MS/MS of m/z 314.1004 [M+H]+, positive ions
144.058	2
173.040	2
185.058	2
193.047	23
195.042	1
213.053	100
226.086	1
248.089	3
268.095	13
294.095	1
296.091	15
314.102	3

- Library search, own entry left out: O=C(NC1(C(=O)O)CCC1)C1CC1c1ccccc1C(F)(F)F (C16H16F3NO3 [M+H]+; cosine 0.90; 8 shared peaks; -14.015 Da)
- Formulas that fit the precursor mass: C15H14F3NO3 (+1.7 ppm), C12H15F4NO4 (-1.9 ppm), C13H16F5NS (+2.4 ppm), C13H11F4N5 (-6.2 ppm), C10H12F5N5O (-9.8 ppm); 53 CHNOPSFCl formulas within 10 ppm
- Elemental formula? C15H14F3NO3
- PRECURSOR_FORMULA: C15H15F3NO3+
- What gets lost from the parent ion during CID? H2O (water) to 296.091; CH2O2 (formic acid (or H2O + CO)) to 268.095
- Which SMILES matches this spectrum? O=C(NC1(C(=O)O)CC1)C1CC1c1ccccc1C(F)(F)F
- MS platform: Bruker timsTOF Pro 2
- Collision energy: 20 eV
- CCS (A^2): 162.0
